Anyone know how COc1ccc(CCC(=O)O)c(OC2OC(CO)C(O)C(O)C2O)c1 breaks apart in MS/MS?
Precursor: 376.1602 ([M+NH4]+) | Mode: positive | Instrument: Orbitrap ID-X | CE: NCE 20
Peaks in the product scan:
m/z	abundance
197.0809	100
179.0704	49
137.0596	22
